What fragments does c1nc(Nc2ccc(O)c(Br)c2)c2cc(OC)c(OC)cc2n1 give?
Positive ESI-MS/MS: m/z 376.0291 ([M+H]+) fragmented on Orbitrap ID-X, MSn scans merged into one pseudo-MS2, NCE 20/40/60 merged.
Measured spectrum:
strong (>30%): 359.9978 376.0290
medium (5-30%): 252.0767 253.0845 280.0717 281.0796 296.1031 332.0029
weak (<5%): 162.0422 190.0609 222.0662 234.0662 251.1053 254.0684 266.0924 282.0873 301.9926 315.0004 330.9950
